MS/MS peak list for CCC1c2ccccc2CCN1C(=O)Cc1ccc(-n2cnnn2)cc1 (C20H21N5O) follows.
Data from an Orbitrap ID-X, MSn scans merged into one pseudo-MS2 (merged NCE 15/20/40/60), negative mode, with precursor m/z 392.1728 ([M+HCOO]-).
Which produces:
above 30% of base peak: 44.998, 129.046, 157.040, 346.165. below 5%: 128.038, 147.056, 318.161.
